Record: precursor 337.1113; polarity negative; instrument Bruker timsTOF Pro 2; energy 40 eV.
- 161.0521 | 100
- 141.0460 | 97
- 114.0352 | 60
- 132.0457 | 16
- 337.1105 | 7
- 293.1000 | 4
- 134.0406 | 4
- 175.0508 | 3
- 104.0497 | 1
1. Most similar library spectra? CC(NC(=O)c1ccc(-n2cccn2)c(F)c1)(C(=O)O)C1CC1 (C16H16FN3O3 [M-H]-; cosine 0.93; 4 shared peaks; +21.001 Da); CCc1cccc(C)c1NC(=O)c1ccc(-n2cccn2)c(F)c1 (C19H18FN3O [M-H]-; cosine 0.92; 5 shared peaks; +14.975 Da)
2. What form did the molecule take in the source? [M-H]-
3. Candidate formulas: C18H15FN4O2 (+2.0 ppm), C13H24ClN2O4P (+7.0 ppm), C9H19ClN8O4 (-9.5 ppm); 76 CHNOPSFCl formulas within 10 ppm
4. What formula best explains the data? C18H15FN4O2
5. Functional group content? amide, benzene ring, pyrazole, aryl fluoride
6. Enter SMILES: NC(=O)Cc1ccc(NC(=O)c2ccc(-n3cccn3)c(F)c2)cc1
